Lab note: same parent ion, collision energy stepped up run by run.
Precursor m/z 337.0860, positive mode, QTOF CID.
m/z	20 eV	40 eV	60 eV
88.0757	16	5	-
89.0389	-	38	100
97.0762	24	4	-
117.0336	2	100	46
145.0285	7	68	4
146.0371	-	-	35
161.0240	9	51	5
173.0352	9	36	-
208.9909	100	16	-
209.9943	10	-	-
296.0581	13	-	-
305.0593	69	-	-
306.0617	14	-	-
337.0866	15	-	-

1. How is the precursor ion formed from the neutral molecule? [M+H]+
2. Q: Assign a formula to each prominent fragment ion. 305.0593 C14H13N2O4S+; 296.0581 C13H14NO5S+; 208.9909 C9H5O4S+; 146.0371 C9H6O2+; 145.0285 C9H5O2+; 117.0336 C8H5O+; 97.0762 C5H9N2+; 88.0757 C4H10NO+
3. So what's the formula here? C15H16N2O5S
4. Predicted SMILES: COCCN(CCC#N)S(=O)(=O)c1ccc2oc(=O)ccc2c1
